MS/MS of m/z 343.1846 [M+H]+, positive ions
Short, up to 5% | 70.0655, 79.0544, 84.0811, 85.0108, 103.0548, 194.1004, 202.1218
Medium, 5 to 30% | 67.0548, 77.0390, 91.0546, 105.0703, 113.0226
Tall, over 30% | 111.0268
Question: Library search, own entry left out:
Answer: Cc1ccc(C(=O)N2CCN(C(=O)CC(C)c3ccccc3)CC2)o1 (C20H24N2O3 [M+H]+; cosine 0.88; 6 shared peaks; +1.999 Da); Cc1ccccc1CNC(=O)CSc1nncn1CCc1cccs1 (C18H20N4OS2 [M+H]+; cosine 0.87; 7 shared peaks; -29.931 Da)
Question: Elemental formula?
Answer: C20H26N2OS
Question: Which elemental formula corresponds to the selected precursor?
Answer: C20H27N2OS+
Question: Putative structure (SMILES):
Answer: C(Cc1cccs1)N1CCC(NC(=O)CCc2ccccc2)CC1
Question: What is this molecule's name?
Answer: 3-phenyl-N-{1-[2-(thiophen-2-yl)ethyl]piperidin-4-yl}propanamide
Question: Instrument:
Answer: Bruker timsTOF Pro 2
Question: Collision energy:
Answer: 60 eV
Question: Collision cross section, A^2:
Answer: 179.0
